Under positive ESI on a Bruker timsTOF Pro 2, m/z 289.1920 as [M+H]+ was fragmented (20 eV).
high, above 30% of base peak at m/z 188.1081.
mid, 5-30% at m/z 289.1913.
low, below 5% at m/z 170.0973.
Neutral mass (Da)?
288.1838
Formula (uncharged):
C17H24N2O2
What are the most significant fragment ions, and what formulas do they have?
188.1081 C12H14NO+
2D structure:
CCOC1CN(C(=O)c2cc(C)ccc2N2CCCC2)C1
Name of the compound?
1-[2-(3-ethoxyazetidine-1-carbonyl)-4-methylphenyl]pyrrolidine
